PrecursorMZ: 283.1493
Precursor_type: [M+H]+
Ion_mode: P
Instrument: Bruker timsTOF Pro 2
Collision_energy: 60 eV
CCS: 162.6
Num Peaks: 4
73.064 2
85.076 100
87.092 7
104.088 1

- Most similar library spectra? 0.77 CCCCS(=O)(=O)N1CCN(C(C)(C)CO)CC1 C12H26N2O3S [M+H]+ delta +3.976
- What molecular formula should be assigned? C11H23FN2O3S
- Which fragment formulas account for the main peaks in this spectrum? 87.092 C4H11N2+, 85.076 C4H9N2+
- Output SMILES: CC(C)(CO)N1CCN(S(=O)(=O)CCCF)CC1
